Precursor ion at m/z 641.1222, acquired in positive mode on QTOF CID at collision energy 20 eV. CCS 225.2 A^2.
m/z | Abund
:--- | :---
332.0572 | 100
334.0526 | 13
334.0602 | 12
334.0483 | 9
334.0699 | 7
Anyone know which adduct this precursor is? [2M+Na]+
Write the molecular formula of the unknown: C14H13ClFN3O2
